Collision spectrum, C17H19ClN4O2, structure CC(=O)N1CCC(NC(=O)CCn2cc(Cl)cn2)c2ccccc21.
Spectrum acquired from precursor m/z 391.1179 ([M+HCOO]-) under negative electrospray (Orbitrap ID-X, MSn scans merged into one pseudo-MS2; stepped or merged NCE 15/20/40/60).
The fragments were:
msms = [(41.9982, 36, "CNO-"), (44.9977, 193), (100.9909, 922, "C3H2ClN2-"), (172.0281, 192, "C6H7ClN3O-"), (214.0384, 29), (303.1014, 240, "C15H16ClN4O-"), (345.1120, 999, "C17H18ClN4O2-")]
